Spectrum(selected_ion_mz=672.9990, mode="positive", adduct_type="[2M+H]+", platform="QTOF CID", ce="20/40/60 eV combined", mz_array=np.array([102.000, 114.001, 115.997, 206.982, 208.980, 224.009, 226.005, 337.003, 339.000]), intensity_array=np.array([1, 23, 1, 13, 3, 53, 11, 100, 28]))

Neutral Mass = 335.9947
Formula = C12H8ClF3N2O2S
Fragments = 114.001 C4H4NOS+
Smiles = O=C(NCc1csc(=O)[nH]1)c1ccc(C(F)(F)F)cc1Cl
